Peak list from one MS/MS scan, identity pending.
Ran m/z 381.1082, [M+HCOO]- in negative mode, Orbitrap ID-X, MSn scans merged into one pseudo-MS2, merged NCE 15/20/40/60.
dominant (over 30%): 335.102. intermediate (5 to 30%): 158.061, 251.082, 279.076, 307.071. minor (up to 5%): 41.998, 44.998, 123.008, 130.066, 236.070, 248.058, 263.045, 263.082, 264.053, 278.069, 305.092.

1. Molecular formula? C19H16N2O4
2. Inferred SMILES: Cn1cc(C(=O)Nc2ccc3c(c2)OCCO3)c2ccccc2c1=O
3. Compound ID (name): CeMMEC1
